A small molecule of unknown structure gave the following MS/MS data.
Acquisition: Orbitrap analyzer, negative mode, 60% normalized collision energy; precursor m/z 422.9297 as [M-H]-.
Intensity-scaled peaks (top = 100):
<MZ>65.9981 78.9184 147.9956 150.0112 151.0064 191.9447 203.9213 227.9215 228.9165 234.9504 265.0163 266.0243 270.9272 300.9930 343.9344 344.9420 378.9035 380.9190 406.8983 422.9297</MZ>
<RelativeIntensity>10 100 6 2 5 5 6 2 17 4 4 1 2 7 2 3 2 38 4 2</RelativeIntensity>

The [M-H]- assignment implies a neutral mass of 422.9297 + 1.0073 = 423.9370 Da.
Elemental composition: C17H11BrCl2N2O2, -2.6 ppm, RDBE 12.
Can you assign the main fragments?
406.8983 C16H6BrCl2N2O2-, loss of CH4
380.9190 C15H8BrCl2N2O-, loss of C2H2O
300.9930 C15H7Cl2N2O-, loss of C2H3BrO
234.9504 C9H4BrN2O-, loss of C8H6Cl2O
78.9184 Br-, loss of C17H10Cl2N2O2; bromide
Assign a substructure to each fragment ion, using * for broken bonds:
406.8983 *C(=O)c1c(Nc2ccc(Cl)cc2)[nH]c2c(Br)ccc(Cl)c2c1=O
380.9190 *c1c(Nc2ccc(Cl)cc2)[nH]c2c(Br)ccc(Cl)c2c1=O
300.9930 *c1c(Nc2ccc(Cl)cc2)[nH]c2c(*)ccc(Cl)c2c1=O
Conclusion: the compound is CC(=O)c1c(Nc2ccc(Cl)cc2)[nH]c2c(Br)ccc(Cl)c2c1=O, formula C17H11BrCl2N2O2.
Similar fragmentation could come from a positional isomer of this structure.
